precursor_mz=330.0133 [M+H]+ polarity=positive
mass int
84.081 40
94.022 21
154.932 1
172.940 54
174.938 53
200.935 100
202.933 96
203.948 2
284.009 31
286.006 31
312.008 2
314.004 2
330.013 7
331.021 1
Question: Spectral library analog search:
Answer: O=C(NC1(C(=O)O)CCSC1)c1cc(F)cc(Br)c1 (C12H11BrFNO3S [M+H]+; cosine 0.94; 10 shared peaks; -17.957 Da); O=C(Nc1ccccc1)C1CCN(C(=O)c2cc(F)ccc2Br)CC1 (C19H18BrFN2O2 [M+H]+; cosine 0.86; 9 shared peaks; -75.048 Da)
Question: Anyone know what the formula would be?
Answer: C13H13BrFNO3
Question: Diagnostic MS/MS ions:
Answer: 84.081 = tetrahydropyridinium (piperidine type)
Question: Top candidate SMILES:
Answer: O=C(O)C1CCCCN1C(=O)c1ccc(Br)c(F)c1
Question: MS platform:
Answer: Bruker timsTOF Pro 2
Question: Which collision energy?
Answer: 20/40/60 eV combined
Question: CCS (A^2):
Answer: 163.2
